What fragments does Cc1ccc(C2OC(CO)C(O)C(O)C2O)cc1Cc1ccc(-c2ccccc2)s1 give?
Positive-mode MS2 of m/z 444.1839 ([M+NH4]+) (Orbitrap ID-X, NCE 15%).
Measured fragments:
147.0800  397 C10H11O+
173.0417  811 C11H9S+
231.1014  204 C14H15O3+
249.1119  762 C14H17O4+
267.1224  999 C14H19O5+
307.1151  871 C20H19OS+
331.1150  558 C22H19OS+
373.1267  164 C24H21O2S+
391.1375  302 C24H23O3S+
409.1468  341 C24H25O4S+
444.1840  310
